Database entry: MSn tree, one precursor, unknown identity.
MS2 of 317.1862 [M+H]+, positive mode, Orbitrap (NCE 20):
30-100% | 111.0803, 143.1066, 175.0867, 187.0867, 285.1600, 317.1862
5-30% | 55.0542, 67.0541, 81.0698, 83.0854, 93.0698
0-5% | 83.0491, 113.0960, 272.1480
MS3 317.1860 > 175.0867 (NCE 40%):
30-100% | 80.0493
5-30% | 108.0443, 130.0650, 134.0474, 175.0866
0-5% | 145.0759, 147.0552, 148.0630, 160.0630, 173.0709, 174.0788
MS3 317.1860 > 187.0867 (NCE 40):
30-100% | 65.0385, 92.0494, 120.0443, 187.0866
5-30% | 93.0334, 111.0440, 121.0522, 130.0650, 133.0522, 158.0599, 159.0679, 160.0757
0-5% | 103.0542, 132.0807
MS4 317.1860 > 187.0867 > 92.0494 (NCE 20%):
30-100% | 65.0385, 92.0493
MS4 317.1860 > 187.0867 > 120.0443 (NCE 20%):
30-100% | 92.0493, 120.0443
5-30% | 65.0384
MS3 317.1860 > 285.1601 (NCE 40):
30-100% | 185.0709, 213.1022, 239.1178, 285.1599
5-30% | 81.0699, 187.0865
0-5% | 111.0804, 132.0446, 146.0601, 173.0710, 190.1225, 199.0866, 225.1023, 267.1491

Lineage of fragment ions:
C18H25N2O3+ -(C8H14O2)-> C10H11N2O+
C18H25N2O3+ -(C7H14O2)-> C11H11N2O+ -(C5H5NO)-> C6H6N+
C18H25N2O3+ -(C7H14O2)-> C11H11N2O+ -(C4H5N)-> C7H6NO+
C18H25N2O3+ -(CH4O)-> C17H21N2O2+
FORMULA	C18H24N2O3
SMILES	COCC(Nc1ccc2nc(C3CC3)oc2c1)C1CCOCC1
NAME	2-cyclopropyl-N-[2-methoxy-1-(oxan-4-yl)ethyl]-1,3-benzoxazol-6-amine
